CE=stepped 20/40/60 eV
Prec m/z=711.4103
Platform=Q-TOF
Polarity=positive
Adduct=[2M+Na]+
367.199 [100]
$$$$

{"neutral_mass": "344.2100", "formula": "C20H28N2O3", "precursor_ion": "C40H56N4NaO6+"}
